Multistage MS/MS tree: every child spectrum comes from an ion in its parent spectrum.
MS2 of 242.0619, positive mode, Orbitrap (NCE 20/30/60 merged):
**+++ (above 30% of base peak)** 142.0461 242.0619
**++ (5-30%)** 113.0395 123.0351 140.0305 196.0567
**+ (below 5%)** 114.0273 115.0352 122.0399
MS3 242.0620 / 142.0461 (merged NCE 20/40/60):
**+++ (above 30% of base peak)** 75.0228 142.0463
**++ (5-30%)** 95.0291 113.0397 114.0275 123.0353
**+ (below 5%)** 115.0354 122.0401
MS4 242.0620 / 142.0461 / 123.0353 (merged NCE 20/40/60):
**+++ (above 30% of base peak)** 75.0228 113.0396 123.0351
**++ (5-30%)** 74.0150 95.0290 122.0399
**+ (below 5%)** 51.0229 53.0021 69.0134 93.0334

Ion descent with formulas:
C11H10F2NO3+, minus C4H4O3 gives C7H6F2N+
Question: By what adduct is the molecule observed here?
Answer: [M+H]+
Question: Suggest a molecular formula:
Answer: C11H9F2NO3
Question: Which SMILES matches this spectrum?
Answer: O=C(O)C1CC(=O)N(c2ccc(F)cc2F)C1
Question: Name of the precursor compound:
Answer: 1-(2,4-difluorophenyl)-5-oxopyrrolidine-3-carboxylic acid
